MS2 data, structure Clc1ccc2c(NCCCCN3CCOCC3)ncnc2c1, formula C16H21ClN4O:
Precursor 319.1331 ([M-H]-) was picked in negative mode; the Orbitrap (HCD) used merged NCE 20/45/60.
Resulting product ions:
INTENSE | 319.1330 [C16H20ClN4O-]
MODERATE | 178.0171 [C8H5ClN3-]
FAINT | 151.0063 176.0016 [C8H3ClN3-] 191.0250 232.0640 [C12H11ClN3-] 289.1221 [C15H18ClN4-]
